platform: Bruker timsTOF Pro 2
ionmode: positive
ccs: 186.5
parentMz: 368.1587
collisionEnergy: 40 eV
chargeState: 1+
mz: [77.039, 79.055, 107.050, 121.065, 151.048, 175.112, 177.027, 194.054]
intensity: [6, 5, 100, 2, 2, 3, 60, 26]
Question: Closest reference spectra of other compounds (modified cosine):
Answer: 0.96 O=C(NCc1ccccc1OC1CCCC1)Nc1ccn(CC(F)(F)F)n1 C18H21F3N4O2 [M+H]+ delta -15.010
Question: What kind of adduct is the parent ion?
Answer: [M+H]+
Question: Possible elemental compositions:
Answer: C11H20F3N9S (-0.1 ppm), C18H20F3N3O2 (+1.8 ppm), C11H17F4N9O (+6.0 ppm), C15H29NO5S2 (+7.4 ppm), C23H20F3N (-9.2 ppm); 79 CHNOPSFCl formulas within 10 ppm
Question: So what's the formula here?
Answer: C18H20F3N3O2
Question: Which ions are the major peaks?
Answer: 194.054 C6H7F3N3O+; 177.027 C6H4F3N2O+; 107.050 C7H7O+; 77.039 C6H5+
Question: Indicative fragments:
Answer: 77.039 = phenyl
Question: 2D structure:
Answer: c1ccc(OC2CCCC2)c(CNC(=O)c2cnn(CC(F)(F)F)c2)c1
